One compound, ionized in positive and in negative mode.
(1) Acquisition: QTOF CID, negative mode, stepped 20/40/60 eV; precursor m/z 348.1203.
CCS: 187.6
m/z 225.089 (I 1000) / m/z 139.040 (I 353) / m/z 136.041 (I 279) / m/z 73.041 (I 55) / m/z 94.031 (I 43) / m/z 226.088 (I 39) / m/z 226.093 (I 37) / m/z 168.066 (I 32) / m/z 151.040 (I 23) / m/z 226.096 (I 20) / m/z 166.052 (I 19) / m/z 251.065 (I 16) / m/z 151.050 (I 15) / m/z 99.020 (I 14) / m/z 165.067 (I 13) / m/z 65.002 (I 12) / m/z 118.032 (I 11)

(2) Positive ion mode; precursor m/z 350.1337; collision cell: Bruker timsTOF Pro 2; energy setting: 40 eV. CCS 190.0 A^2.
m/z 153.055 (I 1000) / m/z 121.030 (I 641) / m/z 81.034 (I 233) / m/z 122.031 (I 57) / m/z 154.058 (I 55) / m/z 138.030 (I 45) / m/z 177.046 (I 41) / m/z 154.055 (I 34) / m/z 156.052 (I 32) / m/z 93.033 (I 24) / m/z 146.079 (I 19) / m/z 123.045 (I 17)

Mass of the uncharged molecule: 349.1276 from 348.1203 as [M-H]-; 349.1264 from 350.1337 as [M+H]+.
Question: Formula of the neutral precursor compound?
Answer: C16H19N3O6
Question: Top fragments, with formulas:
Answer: from the [M+H]+ precursor, 153.055 C8H9O3+; 121.030 C7H5O2+; 81.034 C5H5O+
Question: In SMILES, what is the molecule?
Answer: COC(=O)c1cc(CNC(=O)CNC(=O)NCc2ccco2)oc1C
